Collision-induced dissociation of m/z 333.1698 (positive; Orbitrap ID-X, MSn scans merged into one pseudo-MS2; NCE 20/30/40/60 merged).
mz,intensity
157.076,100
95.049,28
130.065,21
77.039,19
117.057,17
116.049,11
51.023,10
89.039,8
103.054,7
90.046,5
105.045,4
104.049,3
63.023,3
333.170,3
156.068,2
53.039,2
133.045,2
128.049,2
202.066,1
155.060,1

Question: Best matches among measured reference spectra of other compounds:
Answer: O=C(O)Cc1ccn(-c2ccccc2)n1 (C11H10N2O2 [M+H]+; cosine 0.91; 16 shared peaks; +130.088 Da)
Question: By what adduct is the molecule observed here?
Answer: [M+H]+
Question: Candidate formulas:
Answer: C12H24N6O3S (-1.6 ppm), C20H20N4O (-3.6 ppm), C14H24F4O4 (+4.4 ppm), C12H22ClFN8 (-4.4 ppm), C20H25FOS (+4.5 ppm); 21 CHNOPSFCl formulas within 5 ppm
Question: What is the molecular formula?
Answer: C20H20N4O
Question: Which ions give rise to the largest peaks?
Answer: 157.076 C10H9N2+, 130.065 C9H8N+, 117.057 C8H7N+, 116.049 C8H6N+, 103.054 C8H7+, 89.039 C7H5+, 77.039 C6H5+, 51.023 C4H3+
Question: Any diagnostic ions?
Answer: 77.039 = phenyl
Question: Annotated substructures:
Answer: lactam; aniline nitrogen; benzene ring; pyrazole
Question: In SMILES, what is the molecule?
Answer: O=C1CCCc2cc(NCc3ccn(-c4ccccc4)n3)ccc2N1
